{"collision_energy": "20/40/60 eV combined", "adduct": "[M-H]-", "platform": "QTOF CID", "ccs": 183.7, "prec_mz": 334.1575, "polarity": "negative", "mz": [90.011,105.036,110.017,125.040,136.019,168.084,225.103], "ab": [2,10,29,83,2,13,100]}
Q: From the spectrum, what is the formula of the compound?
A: C17H22FN3O3
Q: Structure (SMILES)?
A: COc1ccc(C(C)NC(=O)N(C)Cc2c(C)noc2C)cc1F
